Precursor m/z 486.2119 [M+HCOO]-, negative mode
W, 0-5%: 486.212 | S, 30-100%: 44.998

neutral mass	441.2151
candidate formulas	C17H35N3O8S (-1.8 ppm), C21H27N7O4 (+2.8 ppm), C25H31NO6 (-3.3 ppm), C17H33ClFN5O5 (-3.9 ppm), C23H31ClF3N3 (-4.9 ppm); 53 CHNOPSFCl formulas within 5 ppm
formula	C25H31NO6
fragments	44.998 CHO2-
class	Pregnane steroids
name	Deflazacort
smiles	C1C2C3CCC4=CC(=O)C=CC4(C)C3C(O)CC2(C)C2(C(=O)COC(C)=O)N=C(C)OC12
instrument	Orbitrap ID-X
collision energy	15% (normalized)
